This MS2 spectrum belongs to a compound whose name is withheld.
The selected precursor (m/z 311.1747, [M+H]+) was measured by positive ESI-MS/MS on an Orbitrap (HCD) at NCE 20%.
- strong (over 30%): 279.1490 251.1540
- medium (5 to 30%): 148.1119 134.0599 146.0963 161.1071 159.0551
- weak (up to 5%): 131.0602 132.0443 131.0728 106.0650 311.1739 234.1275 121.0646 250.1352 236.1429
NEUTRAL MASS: 310.1681
NEUTRAL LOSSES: CH4O (methanol) to 279.1490
FORMULA: C19H22N2O2
NAME: 2-methoxy-2-phenyl-N'-(2,3,4-trimethylbenzylidene)acetohydrazide
SMILES: COC(C(=O)NN=Cc1ccc(C)c(C)c1C)c1ccccc1
